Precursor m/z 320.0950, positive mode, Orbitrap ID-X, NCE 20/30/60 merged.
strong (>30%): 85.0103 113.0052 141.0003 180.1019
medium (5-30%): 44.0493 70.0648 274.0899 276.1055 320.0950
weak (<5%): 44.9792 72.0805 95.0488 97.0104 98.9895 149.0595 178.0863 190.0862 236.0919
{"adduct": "[M+H]+", "formula": "C16H17NO4S", "smiles": "CN(CC1COc2ccccc2O1)C(C(=O)O)c1ccsc1"}
